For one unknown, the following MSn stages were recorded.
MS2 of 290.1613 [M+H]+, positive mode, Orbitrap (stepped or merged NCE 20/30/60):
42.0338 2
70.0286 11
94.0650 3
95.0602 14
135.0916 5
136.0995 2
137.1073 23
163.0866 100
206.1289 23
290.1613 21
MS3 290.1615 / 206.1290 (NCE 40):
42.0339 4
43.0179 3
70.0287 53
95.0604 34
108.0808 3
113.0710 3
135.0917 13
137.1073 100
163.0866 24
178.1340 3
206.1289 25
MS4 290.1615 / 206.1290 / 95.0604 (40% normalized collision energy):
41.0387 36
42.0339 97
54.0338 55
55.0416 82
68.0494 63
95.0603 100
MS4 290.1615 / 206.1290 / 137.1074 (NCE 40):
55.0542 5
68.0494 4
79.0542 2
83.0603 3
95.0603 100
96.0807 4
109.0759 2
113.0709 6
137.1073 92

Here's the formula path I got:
C14H20N5O2+, minus C3H4N2O gives C11H16N3O+, minus C6H9NO gives C5H7N2+
C14H20N5O2+, minus C3H4N2O gives C11H16N3O+, minus C3H3NO gives C8H13N2+
{"formula": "C14H19N5O2", "smiles": "Cc1noc(C(C)NC(=O)c2c3c(nn2C)CCCC3)n1"}
